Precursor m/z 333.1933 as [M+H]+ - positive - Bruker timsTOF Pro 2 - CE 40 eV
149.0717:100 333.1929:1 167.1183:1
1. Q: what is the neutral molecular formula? C17H24N4O3
2. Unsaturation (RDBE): 8
3. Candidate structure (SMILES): CNC(=O)C12CCOCC1CN(C(=O)c1cc3n(n1)CCCC3)C2
